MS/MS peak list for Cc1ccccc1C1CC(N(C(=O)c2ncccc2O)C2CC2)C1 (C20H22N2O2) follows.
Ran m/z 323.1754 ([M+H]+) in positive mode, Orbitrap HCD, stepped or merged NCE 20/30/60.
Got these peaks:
> 58.065;5
> 91.054;12
> 103.054;2
> 105.070;40
> 112.039;4
> 115.054;6
> 117.070;15
> 128.062;5
> 129.070;8
> 130.077;23
> 143.085;4
> 145.101;100
> 179.082;8
> 202.159;12
> 323.175;10
